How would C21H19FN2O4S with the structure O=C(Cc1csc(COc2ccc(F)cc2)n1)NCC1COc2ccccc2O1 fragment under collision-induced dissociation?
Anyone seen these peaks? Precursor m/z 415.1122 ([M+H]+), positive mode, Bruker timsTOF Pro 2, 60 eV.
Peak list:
[84.0034, 62]
[91.0548, 161]
[110.0063, 487] (C5H4NS+)
[111.0141, 1000] (C5H5NS+)
[119.0497, 180] (C8H7O+)
[121.0290, 137]
[125.0401, 81] (C7H6FO+)
[139.0091, 242] (C6H5NOS+)
[147.0442, 96] (C9H7O2+)
[149.0603, 152]
[166.0868, 85] (C9H12NO2+)
[178.0866, 117] (C10H12NO2+)
Collision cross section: 192.5
